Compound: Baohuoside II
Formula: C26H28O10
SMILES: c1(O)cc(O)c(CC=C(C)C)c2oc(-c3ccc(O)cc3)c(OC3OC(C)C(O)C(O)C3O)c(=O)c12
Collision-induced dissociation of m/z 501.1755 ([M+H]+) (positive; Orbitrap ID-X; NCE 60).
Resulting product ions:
57.0333 5 C3H5O+
71.0489 22 C4H7O+
85.0281 18 C4H5O2+
121.0282 3
229.0498 4 C13H9O4+
299.0554 100 C16H11O6+
355.1177 3 C20H19O6+
